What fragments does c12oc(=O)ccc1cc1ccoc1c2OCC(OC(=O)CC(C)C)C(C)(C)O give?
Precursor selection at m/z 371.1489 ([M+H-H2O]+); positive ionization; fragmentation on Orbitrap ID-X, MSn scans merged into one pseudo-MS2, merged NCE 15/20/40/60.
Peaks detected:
m/z 57.070   15 (C4H9+); 85.065   9 (C5H9O+); 89.039   9; 129.034   9; 145.029   14; 157.029   9 (C10H5O2+); 169.123   12 (C10H17O2+); 173.024   35 (C10H5O3+); 199.075   11; 201.018   17 (C11H5O4+); 203.034   15 (C11H7O4+); 227.071   12 (C14H11O3+); 241.086   20 (C15H13O3+); 269.081   100 (C16H13O4+); 287.092   12 (C16H15O5+); 371.149   8 (C21H23O6+)
